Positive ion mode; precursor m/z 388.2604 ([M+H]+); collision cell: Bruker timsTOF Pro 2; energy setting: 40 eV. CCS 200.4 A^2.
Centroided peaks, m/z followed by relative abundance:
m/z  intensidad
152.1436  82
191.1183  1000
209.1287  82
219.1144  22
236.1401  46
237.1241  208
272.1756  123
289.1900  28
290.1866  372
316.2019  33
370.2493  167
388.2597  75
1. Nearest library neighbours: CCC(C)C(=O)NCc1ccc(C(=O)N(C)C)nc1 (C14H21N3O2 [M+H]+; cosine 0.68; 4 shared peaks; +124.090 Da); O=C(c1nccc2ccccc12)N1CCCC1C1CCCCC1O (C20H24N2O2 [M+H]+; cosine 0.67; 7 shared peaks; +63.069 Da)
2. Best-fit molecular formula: C22H33N3O3
3. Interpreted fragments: 370.2493 C22H32N3O2+; 290.1866 C16H24N3O2+; 272.1756 C16H22N3O+; 191.1183 C11H15N2O+; 152.1436 C10H18N+
4. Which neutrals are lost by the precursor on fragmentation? H2O (water) to 370.2493
5. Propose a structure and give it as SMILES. C(=O)(c1cc(N2CC(C)OC(C)C2)ccn1)N1CC(C)(C)OC2(CCCC2)C1
